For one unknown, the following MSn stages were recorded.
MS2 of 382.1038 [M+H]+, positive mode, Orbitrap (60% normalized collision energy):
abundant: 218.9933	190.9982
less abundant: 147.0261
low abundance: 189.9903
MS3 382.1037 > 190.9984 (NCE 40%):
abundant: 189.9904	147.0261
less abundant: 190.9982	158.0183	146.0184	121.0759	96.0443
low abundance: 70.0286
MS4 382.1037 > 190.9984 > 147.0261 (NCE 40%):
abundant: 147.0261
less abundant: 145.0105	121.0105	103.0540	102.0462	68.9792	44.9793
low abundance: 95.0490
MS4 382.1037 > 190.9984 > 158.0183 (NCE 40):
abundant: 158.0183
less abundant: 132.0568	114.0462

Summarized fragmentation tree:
C20H20N3OS2+ -(C10H13N3O)-> C10H7S2+ -(CS)-> C9H7S+
C20H20N3OS2+ -(C10H13N3O)-> C10H7S2+ -(HS)-> C10H6S+
Molecular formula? C20H19N3OS2
Structure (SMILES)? O=C(c1cc2c(s1)-c1ccsc1CC2)N1CCN(c2ccccn2)CC1
